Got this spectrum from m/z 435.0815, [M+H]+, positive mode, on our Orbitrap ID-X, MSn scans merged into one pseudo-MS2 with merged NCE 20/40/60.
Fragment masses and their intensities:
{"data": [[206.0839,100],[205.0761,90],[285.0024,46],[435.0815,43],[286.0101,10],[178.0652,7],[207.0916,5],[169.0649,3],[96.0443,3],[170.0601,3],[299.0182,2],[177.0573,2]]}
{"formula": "C22H19BrN4O", "smiles": "O=C(CCc1c(-c2ccc(Br)cc2)nc2ccccn12)NCc1cccnc1", "name": "3-[2-(4-BROMOPHENYL)IMIDAZO[1,2-A]PYRIDIN-3-YL]-N-[(PYRIDIN-3-YL)METHYL]PROPANAMIDE"}
